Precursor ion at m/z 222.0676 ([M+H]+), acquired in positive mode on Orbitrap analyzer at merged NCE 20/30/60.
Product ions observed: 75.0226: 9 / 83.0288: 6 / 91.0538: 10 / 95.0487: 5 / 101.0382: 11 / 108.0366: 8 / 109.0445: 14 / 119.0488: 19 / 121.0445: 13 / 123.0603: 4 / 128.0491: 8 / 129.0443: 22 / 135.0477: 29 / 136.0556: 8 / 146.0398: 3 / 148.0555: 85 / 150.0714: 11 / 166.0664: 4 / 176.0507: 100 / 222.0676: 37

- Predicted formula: C10H8FN3O2
- Structural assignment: Cc1cc(F)ccc1-n1cc(C(=O)O)nn1
- Compound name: 1-(4-fluoro-2-methylphenyl)-1H-1,2,3-triazole-4-carboxylic acid
